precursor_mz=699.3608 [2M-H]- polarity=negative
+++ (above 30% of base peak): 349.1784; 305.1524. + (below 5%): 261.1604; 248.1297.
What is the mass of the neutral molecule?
350.1842
Deduce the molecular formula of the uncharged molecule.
C18H26N2O5
What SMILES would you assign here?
CC(NC(=O)c1ccc(C(C)(C)C)cc1)C(=O)NC(C(=O)O)C(C)O
MS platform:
Bruker timsTOF Pro 2
CE:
40 eV
CCS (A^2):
258.6
